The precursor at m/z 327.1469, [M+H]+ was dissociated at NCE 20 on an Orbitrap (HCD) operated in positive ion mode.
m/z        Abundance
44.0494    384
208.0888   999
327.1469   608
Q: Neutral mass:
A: 326.1397
Q: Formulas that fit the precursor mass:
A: C16H23ClN2O3 (-0.3 ppm), C14H25ClF2N2S (+0.4 ppm), C11H24Cl2N6O (+2.3 ppm); 18 CHNOPSFCl formulas within 5 ppm
Q: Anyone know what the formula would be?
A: C16H23ClN2O3
Q: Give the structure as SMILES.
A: COC(=O)NCCOC(c1cccc(Cl)c1)C1CCCNC1
